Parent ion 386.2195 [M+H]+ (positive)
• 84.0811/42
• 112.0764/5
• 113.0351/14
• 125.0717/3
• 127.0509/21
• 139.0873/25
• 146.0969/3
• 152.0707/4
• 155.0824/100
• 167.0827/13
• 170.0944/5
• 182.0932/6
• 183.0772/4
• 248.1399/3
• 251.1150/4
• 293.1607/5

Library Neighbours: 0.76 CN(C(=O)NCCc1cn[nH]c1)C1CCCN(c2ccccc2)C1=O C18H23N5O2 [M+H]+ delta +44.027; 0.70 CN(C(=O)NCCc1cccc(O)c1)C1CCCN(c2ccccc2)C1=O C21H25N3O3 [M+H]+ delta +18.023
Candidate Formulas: C20H27N5O3 (+2.2 ppm), C16H35NO7S (-3.1 ppm), C17H37ClNO4P (-6.9 ppm); 52 CHNOPSFCl formulas within 10 ppm
Formula: C20H27N5O3
Diagnostic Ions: 84.0811 = tetrahydropyridinium (piperidine type)
Smiles: CC(C)c1noc(CCNC(=O)N(C)C2CCCN(c3ccccc3)C2=O)n1
Instrument: Bruker timsTOF Pro 2
Collision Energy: 40 eV
Ccs: 187.2
